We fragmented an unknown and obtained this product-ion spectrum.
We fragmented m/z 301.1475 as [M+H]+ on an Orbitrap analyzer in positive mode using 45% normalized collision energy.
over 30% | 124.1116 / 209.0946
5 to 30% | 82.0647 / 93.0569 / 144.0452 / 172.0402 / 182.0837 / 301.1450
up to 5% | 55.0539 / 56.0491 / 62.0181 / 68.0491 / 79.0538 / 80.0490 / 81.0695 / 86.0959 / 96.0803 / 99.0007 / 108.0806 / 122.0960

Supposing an [M+H]+ ion, M works out to 301.1475 - 1.0073 = 300.1402 Da.
There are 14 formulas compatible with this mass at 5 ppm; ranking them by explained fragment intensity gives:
C16H20N4S -2.1 ppm, 93%
C14H22FN2O2P -0.2 ppm, 58%
C15H22ClFN2O -0.8 ppm, 58%
C18H21ClN2 +3.0 ppm, 57%
Fragment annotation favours C16H20N4S, with a -2.1 ppm error and RDBE of 9.
Subformula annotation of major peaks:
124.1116 C8H14N+, loss of C8H7N3S
122.0960 C8H12N+, loss of C8H9N3S
96.0803 C6H10N+, loss of C10H11N3S
93.0569 C6H7N+, loss of C10H14N3S
86.0959 C5H12N+, loss of C11H9N3S
82.0647 C5H8N+, loss of C11H13N3S
79.0538 C6H7+, loss of C10H14N4S
68.0491 C4H6N+, loss of C12H15N3S
55.0539 C4H7+, loss of C12H14N4S
Confirmed: CC1CC(Nc2nc(-c3ccccc3)ns2)CN1C1CC1 (C16H20N4S).
